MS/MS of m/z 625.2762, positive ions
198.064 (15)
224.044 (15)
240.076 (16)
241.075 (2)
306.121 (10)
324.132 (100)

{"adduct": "[2M+Na]+", "formula": "C16H19N3O3", "fragments": "324.132 C16H19N3NaO3+; 240.076 C13H10N3O2+; 198.064 C9H9N3NaO+", "smiles": "O=C(CC1(O)CCCC1)Nc1cccc(-n2cc[nH]c2=O)c1", "instrument": "Bruker timsTOF Pro 2", "collision_energy": "60 eV", "ccs": "243.5"}
